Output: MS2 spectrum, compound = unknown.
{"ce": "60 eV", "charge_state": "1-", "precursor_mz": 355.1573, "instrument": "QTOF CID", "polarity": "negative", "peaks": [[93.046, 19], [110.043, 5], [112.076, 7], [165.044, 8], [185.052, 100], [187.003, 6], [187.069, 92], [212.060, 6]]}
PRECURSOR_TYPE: [M-H]-. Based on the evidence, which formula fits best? C19H21FN4O2. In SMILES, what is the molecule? c1(C(=O)N2CCC(C)(C(=O)NC)C2)cccnc1Nc1cccc(F)c1.
